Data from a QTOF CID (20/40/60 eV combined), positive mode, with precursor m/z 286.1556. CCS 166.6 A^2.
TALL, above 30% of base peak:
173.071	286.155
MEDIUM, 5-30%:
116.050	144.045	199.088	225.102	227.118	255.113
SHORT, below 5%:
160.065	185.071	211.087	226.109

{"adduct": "[M+H]+", "neutral_mass": "285.1477", "candidate_formulas": "C7H21FN7O2P (+1.7 ppm), C16H19N3O2 (+2.1 ppm), C8H23N5O4S (+4.4 ppm), C9H24FN5S2 (+9.1 ppm); 21 CHNOPSFCl formulas within 10 ppm", "formula": "C16H19N3O2", "precursor_ion": "C16H20N3O2+", "fragments": "255.113 C15H15N2O2+, 173.071 C10H9N2O+, 144.045 C9H6NO+", "smiles": "CNC(=O)C1CCN(c2ccc3cccc(O)c3n2)CC1"}
